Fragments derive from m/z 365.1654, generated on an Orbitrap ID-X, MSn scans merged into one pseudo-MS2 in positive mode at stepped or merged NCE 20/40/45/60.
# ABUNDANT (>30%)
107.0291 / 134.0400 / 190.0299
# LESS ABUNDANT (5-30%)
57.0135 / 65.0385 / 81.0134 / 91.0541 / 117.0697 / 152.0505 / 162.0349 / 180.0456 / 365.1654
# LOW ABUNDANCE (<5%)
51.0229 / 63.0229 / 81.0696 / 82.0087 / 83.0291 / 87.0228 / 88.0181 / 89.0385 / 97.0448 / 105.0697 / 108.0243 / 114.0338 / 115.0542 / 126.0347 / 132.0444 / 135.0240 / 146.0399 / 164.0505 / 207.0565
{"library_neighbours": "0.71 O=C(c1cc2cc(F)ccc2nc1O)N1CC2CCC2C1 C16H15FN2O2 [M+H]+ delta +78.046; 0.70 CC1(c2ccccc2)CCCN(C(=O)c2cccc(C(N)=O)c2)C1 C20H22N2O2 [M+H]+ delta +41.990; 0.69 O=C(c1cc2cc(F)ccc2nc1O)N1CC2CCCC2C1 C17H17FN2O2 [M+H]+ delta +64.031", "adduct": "[M+H]+", "neutral_mass": "364.1587", "candidate_formulas": "C17H22ClFN6 (+0.7 ppm), C12H27F3N4OS2 (+0.8 ppm), C22H21FN2O2 (-1.6 ppm), C23H25O2P (-3.0 ppm), C16H27Cl2FN4 (-4.3 ppm); 36 CHNOPSFCl formulas within 5 ppm", "formula": "C22H21FN2O2", "fragments": "190.0299 C10H5FNO2+, 162.0349 C9H5FNO+, 134.0400 C8H5FN+, 117.0697 C9H9+, 115.0542 C9H7+, 91.0541 C7H7+, 65.0385 C5H5+", "groups": "amide; benzene ring; pyridine; pyrrolidine; aryl fluoride", "smiles": "CC1C(Cc2ccccc2)CCN1C(=O)c1cc(F)c2[nH]c(=O)ccc2c1"}
